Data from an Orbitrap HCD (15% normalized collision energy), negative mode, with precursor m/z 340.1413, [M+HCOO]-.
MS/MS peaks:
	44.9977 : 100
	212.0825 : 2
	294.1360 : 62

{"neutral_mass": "295.1433", "formula": "C16H17N5O", "precursor_ion": "C17H18N5O3-", "fragments": "294.1360 C16H16N5O-", "neutral_losses": "CH2O2 (formic acid from the adduct) to 294.1360", "rdbe": "11", "groups": "amide; benzene ring; pyrazole", "smiles": "Cn1nccc1C(=O)NCCc1cnn(-c2ccccc2)c1"}
